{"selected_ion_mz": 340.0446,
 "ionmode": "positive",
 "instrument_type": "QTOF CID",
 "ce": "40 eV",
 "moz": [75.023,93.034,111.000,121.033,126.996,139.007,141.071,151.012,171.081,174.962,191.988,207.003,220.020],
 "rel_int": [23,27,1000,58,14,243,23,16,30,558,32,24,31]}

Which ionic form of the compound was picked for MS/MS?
[M+H]+
So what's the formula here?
C12H18ClNO4S2
Name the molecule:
2-chloro-N-ethyl-N-(1-methanesulfonylpropan-2-yl)benzene-1-sulfonamide
Proposed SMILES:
CCN(C(C)CS(C)(=O)=O)S(=O)(=O)c1ccccc1Cl
